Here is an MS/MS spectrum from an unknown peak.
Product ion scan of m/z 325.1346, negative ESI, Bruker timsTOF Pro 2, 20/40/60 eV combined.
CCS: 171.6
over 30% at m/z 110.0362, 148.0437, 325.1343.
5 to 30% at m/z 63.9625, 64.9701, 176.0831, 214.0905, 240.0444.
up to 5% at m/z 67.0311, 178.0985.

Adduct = [M-H]-
Formula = C14H22N4O3S
Groups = amide; sulfonamide; piperidine; pyrazole
Smiles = O=C(c1cc[nH]n1)N1CCCC(S(=O)(=O)NC2CCCC2)C1
Name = N-cyclopentyl-1-(1H-pyrazole-3-carbonyl)piperidine-3-sulfonamide
